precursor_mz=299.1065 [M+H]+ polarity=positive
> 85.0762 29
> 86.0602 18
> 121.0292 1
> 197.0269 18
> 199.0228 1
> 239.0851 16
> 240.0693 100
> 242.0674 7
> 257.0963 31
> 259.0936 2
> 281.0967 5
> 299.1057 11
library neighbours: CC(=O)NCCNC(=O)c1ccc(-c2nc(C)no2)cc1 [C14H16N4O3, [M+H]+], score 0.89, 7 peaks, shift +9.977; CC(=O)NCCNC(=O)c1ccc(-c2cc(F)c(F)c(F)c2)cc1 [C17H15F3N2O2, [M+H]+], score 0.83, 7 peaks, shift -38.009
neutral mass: 298.0987
formula: C13H18N2O4S
precursor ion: C13H19N2O4S+
groups: amide, sulfone, benzene ring
smiles: CCS(=O)(=O)c1ccc(C(=O)NCCNC(C)=O)cc1
name: N-(2-{[4-(ethanesulfonyl)phenyl]formamido}ethyl)acetamide
instrument: Bruker timsTOF Pro 2
collision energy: 20 eV
ccs: 175.5
